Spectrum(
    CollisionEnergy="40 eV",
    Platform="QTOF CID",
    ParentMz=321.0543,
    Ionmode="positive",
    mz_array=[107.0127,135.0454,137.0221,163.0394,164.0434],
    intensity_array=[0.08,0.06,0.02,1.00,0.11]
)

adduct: [M+H]+
neutral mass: 320.0467
candidate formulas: C14H12N2O5S (+1.0 ppm), C17H17ClS2 (+3.1 ppm), C12H9ClF4N4 (+5.7 ppm), C16H13ClO5 (+5.9 ppm); 94 CHNOPSFCl formulas within 10 ppm
formula: C14H12N2O5S
fragments: 163.0394 C9H7O3+; 135.0454 C8H7O2+; 107.0127 C6H3O2+
groups: carboxylic acid, amide, benzene ring, thiazole
smiles: O=C(NCc1nc(C(=O)O)cs1)c1ccc2c(c1)OCCO2
name: 2-{[(2,3-dihydro-1,4-benzodioxin-6-yl)formamido]methyl}-1,3-thiazole-4-carboxylic acid
